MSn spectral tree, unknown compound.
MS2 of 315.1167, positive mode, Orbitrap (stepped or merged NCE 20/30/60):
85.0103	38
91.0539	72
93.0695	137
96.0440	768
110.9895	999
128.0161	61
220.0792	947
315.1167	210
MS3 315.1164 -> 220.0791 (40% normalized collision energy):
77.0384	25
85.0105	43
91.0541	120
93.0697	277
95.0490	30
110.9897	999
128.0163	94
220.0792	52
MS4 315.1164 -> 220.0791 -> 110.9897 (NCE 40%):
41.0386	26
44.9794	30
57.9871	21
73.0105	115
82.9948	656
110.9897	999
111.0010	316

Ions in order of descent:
C17H19N2O2S+ -(C5H5NO)-> C12H14NOS+ -(C7H11N)-> C5H3OS+
1. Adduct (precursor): [M+H]+
2. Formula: C17H18N2O2S
3. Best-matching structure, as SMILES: O=C(c1ccsc1)N1C2CCC1CC(Oc1cccnc1)C2
